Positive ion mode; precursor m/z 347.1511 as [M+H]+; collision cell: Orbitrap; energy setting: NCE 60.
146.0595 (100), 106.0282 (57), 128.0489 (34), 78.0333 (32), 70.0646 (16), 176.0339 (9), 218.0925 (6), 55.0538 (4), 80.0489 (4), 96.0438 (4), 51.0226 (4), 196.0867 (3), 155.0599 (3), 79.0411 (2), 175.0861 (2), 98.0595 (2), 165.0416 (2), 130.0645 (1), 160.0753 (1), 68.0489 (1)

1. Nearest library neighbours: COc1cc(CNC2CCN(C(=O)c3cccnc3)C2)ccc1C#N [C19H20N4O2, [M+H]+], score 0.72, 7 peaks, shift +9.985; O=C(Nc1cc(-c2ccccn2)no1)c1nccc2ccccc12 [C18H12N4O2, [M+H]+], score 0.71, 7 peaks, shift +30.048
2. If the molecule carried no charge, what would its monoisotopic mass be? 346.1430
3. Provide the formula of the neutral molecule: C20H18N4O2
4. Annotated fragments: 218.0925 C11H12N3O2+, 146.0595 C9H8NO+, 128.0489 C9H6N+, 106.0282 C6H4NO+, 80.0489 C5H6N+, 78.0333 C5H4N+, 70.0646 C4H8N+, 55.0538 C4H7+
5. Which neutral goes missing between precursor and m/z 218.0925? C9H7N
6. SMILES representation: O=C(NC1CCN(C(=O)c2ccncc2)C1)c1ccc2ccccc2n1
